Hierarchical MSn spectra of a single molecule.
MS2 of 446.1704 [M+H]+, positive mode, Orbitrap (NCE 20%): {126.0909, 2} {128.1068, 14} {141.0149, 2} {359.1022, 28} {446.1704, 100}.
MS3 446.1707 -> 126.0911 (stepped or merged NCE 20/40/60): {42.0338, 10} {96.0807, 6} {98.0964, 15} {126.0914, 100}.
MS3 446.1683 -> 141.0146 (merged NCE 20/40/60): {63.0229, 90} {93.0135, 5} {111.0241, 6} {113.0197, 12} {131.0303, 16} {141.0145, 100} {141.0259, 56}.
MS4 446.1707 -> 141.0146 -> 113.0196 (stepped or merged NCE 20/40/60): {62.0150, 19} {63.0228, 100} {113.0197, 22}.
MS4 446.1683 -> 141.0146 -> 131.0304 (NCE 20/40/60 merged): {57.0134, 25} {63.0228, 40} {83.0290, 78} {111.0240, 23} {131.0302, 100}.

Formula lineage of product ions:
C23H26F2N3O2S+ -(C16H14F2N2OS)-> C7H12NO+
C23H26F2N3O2S+ -(C16H23N3OS)-> C7H3F2O+ -(CO)-> C6H3F2+
{"formula": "C23H25F2N3O2S", "smiles": "Cc1ccc(C)c2sc(N(CCCN3CCOCC3)C(=O)c3ccc(F)cc3F)nc12"}
